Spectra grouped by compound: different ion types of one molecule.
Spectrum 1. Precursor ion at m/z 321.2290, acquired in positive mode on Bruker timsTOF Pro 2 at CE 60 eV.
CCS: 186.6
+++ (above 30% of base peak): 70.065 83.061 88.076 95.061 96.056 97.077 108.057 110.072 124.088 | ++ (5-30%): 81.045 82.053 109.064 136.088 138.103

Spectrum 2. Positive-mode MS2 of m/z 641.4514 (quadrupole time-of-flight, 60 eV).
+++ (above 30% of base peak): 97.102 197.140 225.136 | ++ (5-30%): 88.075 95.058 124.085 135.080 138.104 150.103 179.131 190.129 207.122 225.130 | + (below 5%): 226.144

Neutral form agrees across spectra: 320.2217 from 321.2290 as [M+H]+, 320.2221 from 641.4514 as [2M+H]+.
Formula	C17H28N4O2
Fragments	from the [M+H]+ precursor, 124.088 C6H10N3+; 108.057 C5H6N3+; 95.061 C5H7N2+; 88.076 C4H10NO+; 70.065 C4H8N+
Smiles	C1C(=O)N(c2cnn(C)c2)CCN1CCOC1CCCCCC1
